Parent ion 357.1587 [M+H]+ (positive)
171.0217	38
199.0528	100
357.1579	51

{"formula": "C17H25ClN2O4", "smiles": "CCOc1c(Cl)cc(CN2CCCC(O)(CC(N)=O)C2)cc1OC", "instrument": "Bruker timsTOF Pro 2", "collision_energy": "20 eV", "ccs": "185.9"}
